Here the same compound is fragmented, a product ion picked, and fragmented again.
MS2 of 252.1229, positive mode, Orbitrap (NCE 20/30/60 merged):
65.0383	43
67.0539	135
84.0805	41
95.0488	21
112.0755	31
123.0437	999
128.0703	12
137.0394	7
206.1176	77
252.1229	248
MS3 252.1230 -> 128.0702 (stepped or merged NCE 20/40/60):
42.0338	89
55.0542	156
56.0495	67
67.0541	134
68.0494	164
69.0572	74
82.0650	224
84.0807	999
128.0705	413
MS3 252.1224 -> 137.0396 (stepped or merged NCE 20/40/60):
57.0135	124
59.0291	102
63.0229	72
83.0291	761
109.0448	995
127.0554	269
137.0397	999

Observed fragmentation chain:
C13H18NO4+ -(C7H8O2)-> C6H10NO2+
Adduct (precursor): [M+H]+. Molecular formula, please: C13H17NO4. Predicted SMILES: Cc1cc(C)c(C(=O)N2CCC(C)(C(=O)O)C2)o1. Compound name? 1-(3,5-dimethylfuran-2-carbonyl)-3-methylpyrrolidine-3-carboxylic acid.
